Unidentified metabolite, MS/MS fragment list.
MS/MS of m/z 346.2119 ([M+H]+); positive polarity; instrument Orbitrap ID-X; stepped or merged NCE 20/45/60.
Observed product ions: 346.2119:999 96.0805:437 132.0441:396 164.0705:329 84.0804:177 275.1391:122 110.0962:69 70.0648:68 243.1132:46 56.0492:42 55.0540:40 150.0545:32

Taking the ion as [M+H]+, the neutral mass is 346.2119 - 1.0073 = 345.2046 Da.
Considering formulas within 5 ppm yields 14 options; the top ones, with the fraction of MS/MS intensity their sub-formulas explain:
C14H28ClN7O +0.7 ppm, 71%
C13H28N7O2P +1.2 ppm, 71%
C19H27N3O3 -1.8 ppm, 100%
C12H24FN9O2 +2.7 ppm, 71%
C12H27N9OS -3.8 ppm, 76%
C19H27N3O3 explains m/z 150.0545 as C8H8NO2+, a fragment for which C12H27N9OS has no subformula.
Note: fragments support C19H27N3O3 best. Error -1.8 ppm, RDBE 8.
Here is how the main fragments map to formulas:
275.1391 C15H19N2O3+, loss of pyrrolidine (C4H9N)
243.1132 C14H15N2O2+, loss of C5H13NO
164.0705 C9H10NO2+, loss of C10H18N2O
132.0441 C8H6NO+, loss of C11H22N2O2
110.0962 C7H12N+, loss of C12H16N2O3
96.0805 C6H10N+, loss of C13H18N2O3
84.0804 C5H10N+, loss of C14H18N2O3; tetrahydropyridinium (piperidine type)
70.0648 C4H8N+, loss of C15H20N2O3; pyrrolinium (proline/pyrrolidine immonium)
56.0492 C3H6N+, loss of C16H22N2O3
Possible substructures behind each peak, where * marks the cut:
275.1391 *C1CCN(CC(=O)Nc2ccccc2C(=O)OC)CC1
243.1132 *C(=O)c1ccccc1NC(=O)CN1CCC(*)CC1
164.0705 *CC(=O)Nc1ccccc1C(*)=O
132.0441 *CC(=O)Nc1ccccc1*
Everything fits COC(=O)c1ccccc1NC(=O)CN1CCC(N2CCCC2)CC1, a C19H27N3O3 molecule.
